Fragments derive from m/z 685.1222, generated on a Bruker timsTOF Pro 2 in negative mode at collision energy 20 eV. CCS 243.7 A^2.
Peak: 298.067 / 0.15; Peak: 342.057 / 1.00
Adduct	[2M-H]-
Formula	C15H18ClNO4S
